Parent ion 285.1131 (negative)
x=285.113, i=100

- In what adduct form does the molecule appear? [M-H]-
- Elemental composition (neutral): C17H18O4
- Instrument: Orbitrap ID-X
- Energy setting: NCE 20
